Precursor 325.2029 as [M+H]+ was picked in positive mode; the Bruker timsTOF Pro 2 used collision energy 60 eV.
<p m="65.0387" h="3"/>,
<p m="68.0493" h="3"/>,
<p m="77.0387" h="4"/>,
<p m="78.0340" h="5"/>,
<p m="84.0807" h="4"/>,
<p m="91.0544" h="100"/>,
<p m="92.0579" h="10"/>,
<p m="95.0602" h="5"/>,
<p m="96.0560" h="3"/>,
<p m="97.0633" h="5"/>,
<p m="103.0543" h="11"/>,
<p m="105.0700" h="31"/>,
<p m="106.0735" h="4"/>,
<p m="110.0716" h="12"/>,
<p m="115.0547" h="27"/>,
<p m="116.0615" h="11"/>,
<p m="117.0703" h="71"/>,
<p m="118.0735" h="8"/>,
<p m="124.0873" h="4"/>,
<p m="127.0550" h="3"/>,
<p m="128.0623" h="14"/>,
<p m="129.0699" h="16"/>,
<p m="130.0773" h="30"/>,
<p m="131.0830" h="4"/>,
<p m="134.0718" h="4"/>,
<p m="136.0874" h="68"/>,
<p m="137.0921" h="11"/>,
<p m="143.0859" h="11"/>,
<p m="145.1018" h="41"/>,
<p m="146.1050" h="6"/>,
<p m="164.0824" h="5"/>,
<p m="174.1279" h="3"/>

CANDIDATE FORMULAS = C16H33FOS2 (-0.2 ppm), C11H26ClFN8 (+1.0 ppm), C19H24N4O (+1.9 ppm); 24 CHNOPSFCl formulas within 10 ppm
FORMULA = C19H24N4O
DIAGNOSTIC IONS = 91.0544 = benzyl/tropylium
RDBE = 10
SMILES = Cc1nnc2n1CC(C(=O)N1CC(C)CC1c1ccccc1)CC2
